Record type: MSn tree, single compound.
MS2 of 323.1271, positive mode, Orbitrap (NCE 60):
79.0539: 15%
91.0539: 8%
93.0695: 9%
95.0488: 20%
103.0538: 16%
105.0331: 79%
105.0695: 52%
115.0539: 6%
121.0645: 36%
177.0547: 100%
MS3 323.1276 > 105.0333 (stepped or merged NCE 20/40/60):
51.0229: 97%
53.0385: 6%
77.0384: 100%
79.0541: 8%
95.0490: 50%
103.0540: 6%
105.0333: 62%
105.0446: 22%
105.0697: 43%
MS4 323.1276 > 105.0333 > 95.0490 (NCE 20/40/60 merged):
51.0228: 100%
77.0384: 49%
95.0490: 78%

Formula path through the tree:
C20H19O4+ -(C13H14O3)-> C7H5O+
Adduct	[M+H]+
Formula	C20H18O4
Smiles	CCC(Oc1ccc2c(C)cc(=O)oc2c1)C(=O)c1ccccc1
